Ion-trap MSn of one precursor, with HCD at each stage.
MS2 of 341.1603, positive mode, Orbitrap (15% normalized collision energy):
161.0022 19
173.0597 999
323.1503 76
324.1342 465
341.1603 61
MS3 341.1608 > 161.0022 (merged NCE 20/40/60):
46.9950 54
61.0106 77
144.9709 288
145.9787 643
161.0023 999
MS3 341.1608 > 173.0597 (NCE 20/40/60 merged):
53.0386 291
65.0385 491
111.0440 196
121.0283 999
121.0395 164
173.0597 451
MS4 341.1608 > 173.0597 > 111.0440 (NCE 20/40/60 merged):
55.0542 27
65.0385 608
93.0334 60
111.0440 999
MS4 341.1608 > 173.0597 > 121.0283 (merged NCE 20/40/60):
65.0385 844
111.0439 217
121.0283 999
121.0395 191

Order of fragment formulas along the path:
C18H21N4O3+ -(C7H12N4O)-> C11H9O2+ -(C4H4)-> C7H5O2+
adduct	[M+H]+
formula	C18H20N4O3
smiles	C#CCCOc1ccc(C(=O)Nc2c(C(N)=O)n[nH]c2C(C)C)cc1
